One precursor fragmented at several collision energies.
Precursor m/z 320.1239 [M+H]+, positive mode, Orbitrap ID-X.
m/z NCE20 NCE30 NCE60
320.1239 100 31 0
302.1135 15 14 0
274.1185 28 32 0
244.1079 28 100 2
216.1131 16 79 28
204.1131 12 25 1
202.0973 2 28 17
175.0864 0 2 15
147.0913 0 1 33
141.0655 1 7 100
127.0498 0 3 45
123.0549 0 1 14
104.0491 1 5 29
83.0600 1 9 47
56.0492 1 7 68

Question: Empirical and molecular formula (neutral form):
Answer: C15H17N3O5
Question: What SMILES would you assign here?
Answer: Cc1c(NC(=O)COCC(=O)O)c(=O)n(-c2ccccc2)n1C
Question: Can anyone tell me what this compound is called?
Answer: {2-[(1,5-dimethyl-3-oxo-2-phenyl-2,3-dihydro-1H-pyrazol-4-yl)amino]-2-oxoethoxy}acetic acid
